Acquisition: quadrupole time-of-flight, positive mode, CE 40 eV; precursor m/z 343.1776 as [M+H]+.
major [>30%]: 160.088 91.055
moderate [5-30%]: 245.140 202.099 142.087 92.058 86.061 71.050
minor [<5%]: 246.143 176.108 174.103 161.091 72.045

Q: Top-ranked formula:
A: C18H22N4O3
Q: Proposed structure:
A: O=C(C1CCCO1)N1CCOCC1c1ncn(Cc2ccccc2)n1
